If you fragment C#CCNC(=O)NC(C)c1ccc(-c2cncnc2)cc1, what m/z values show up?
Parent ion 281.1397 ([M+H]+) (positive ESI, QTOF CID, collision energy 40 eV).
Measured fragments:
| m/z | rel. int. |
|---|---|
| 129.0706 | 24 |
| 156.0691 | 629 |
| 182.0723 | 165 |
| 183.0798 | 245 |
| 183.0926 | 756 |
| 185.0957 | 322 |
| 200.1192 | 134 |
| 211.0751 | 73 |
| 226.0985 | 999 |
Collision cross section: 180.0
